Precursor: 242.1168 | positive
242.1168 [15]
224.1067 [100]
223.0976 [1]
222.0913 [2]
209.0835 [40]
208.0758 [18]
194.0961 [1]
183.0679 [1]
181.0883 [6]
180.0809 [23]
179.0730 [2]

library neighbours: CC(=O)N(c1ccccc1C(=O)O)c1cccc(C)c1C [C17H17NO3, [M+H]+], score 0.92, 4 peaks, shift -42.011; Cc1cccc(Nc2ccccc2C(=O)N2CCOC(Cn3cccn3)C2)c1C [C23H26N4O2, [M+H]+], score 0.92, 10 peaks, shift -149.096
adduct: [M+H]+
neutral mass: 241.1103
formula: C15H15NO2
fragments: 224.1067 C15H14NO+, 209.0835 C14H11NO+, 208.0758 C14H10NO+, 181.0883 C13H11N+, 180.0809 C13H10N+
neutral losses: H2O (water) to 224.1067
class: Benzoic acids and derivatives
groups: carboxylic acid; aniline nitrogen; benzene ring
smiles: Cc1cccc(Nc2ccccc2C(=O)O)c1C
name: mefenamic acid
instrument: Orbitrap ID-X
collision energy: stepped or merged NCE 15/20/60
